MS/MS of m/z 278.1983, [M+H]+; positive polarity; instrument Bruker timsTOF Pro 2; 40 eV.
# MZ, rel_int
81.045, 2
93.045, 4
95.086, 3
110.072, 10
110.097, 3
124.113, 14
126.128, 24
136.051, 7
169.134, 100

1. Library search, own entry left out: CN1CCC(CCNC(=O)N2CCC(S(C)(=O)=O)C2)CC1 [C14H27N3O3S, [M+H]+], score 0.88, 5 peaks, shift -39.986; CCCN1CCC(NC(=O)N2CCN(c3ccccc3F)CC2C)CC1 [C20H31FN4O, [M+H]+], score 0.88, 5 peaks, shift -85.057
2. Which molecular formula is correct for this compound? C14H23N5O
3. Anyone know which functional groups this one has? tertiary amine; urea; pyrimidine
4. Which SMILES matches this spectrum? c1cnc(CNC(=O)NCC2CCCCN(C)C2)nc1
